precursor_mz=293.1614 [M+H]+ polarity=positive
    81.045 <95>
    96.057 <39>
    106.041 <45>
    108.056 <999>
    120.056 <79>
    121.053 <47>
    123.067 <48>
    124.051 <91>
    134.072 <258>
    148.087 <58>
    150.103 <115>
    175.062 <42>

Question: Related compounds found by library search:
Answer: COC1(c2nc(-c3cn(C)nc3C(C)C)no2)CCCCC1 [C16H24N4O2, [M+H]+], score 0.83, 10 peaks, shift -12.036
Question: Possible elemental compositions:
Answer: C14H20N4O3 (+2.0 ppm), C9H21ClN8O (+4.9 ppm), C11H24N4O3S (-9.5 ppm); 14 CHNOPSFCl formulas within 10 ppm
Question: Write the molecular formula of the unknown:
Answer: C14H20N4O3
Question: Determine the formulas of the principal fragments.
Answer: 175.062 C8H7N4O+, 123.067 C5H7N4+, 81.045 C4H5N2+
Question: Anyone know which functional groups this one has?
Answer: methoxy, pyrazole
Question: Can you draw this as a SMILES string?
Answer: COC1(c2nc(-c3cn(C)nc3C(C)C)no2)CCOC1
Question: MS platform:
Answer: Bruker timsTOF Pro 2
Question: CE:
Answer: 60 eV
Question: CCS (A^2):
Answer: 176.8
